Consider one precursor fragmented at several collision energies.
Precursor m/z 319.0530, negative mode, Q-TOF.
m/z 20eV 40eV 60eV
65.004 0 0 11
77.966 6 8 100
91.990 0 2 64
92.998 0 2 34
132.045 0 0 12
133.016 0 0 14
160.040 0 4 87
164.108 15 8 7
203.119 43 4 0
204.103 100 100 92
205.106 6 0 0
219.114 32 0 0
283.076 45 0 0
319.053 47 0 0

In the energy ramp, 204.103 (C12H14NO2-) starts as the base peak and 77.966 (NO2S-) ends as it.
- What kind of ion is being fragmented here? [M-H]-
- Note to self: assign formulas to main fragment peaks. 283.076 C12H15N2O4S-, 204.103 C12H14NO2-, 160.040 C9H6NO2-, 92.998 C5HO2-, 77.966 NO2S-, 65.004 C4HO-
- From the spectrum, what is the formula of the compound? C12H17ClN2O4S
- Report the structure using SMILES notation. CCC1C(C)CCN1C(=O)c1cc(S(N)(=O)=O)c(Cl)o1
